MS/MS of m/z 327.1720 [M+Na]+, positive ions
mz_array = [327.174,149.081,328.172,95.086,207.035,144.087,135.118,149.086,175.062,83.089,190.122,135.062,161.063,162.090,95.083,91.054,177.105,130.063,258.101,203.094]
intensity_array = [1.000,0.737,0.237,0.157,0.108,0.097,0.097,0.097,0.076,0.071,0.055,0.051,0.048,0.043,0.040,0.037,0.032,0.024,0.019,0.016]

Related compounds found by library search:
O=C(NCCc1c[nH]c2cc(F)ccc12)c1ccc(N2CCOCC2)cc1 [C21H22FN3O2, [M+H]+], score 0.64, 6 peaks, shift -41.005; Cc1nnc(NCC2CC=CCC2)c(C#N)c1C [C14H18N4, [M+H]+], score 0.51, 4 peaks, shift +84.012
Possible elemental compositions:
C22H24O (+0.2 ppm), C12H22F2N6O (+1.5 ppm), C14H28N2O3S (+2.4 ppm), C12H25FN6S (-5.8 ppm); 14 CHNOPSFCl formulas within 10 ppm
Elemental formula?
C14H28N2O3S
What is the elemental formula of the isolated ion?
C14H28N2NaO3S+
Label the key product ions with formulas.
190.122 C12H16NO+, 162.090 C8H13NNaO+, 149.081 C7H12NNaO+, 135.118 C10H15+, 95.086 C7H11+
Give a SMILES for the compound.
CC(C)CCN(C(=O)CN(C)S(C)(=O)=O)C1CCCC1
MS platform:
Bruker timsTOF Pro 2
Collision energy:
40 eV
Collision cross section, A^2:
182.8
